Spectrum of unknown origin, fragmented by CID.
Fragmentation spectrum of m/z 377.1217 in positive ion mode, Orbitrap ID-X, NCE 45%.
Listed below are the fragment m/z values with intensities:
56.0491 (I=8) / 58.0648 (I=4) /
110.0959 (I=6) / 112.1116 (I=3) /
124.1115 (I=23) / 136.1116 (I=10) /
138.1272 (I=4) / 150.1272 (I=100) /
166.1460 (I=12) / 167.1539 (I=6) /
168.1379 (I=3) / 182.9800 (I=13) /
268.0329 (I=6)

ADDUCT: [M+H]+
FORMULA: C19H25BrN2O
SMILES: O=C(CCc1ccccc1Br)N1CC(N2CC3CCCC3C2)C1
